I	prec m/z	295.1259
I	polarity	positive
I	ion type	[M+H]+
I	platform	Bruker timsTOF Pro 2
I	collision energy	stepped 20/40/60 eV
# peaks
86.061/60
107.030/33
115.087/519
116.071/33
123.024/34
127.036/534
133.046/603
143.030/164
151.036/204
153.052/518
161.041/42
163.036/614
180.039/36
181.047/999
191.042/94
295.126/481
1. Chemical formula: C15H16F2N2O2
2. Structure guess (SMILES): CC1(C(N)=O)CN(C(=O)C2CC2c2ccc(F)cc2F)C1
